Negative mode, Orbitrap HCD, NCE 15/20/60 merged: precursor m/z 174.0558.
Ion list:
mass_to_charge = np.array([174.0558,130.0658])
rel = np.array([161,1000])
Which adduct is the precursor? [M-H]-. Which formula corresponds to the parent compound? C10H9NO2. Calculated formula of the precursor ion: C10H8NO2-. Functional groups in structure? carboxylic acid, nitrile, benzene ring. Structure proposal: CCc1ccc(C(=O)O)cc1C#N. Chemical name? 3-cyano-4-ethylbenzoic acid.
